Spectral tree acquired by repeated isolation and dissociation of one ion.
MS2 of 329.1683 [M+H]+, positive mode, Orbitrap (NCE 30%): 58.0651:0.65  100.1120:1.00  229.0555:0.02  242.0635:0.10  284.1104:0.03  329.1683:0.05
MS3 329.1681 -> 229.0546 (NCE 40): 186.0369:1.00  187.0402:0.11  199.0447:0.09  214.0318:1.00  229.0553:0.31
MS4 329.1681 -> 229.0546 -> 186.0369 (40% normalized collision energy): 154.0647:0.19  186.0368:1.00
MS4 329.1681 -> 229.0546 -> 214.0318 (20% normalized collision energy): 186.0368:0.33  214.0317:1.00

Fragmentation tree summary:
C19H25N2OS+ -(C6H14N)-> C13H11NOS+ -(C2H3O)-> C11H8NS+
C19H25N2OS+ -(C6H14N)-> C13H11NOS+ -(CH3)-> C12H8NOS+
Formula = C19H24N2OS
Class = Phenothiazines
Smiles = COc1ccc2c(c1)N(CC(C)CN(C)C)c1ccccc1S2
Name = Levomepromazine
